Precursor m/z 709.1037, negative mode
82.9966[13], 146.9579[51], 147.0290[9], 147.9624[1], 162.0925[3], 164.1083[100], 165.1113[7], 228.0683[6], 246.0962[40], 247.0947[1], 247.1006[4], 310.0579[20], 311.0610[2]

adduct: [2M-H]-
formula: C15H17NO5S2
precursor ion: C30H33N2O10S4-
smiles: CC(C)CN(c1cccc(O)c1)S(=O)(=O)c1cc(C(=O)O)cs1
instrument: Bruker timsTOF Pro 2
collision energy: 60 eV
ccs: 247.1
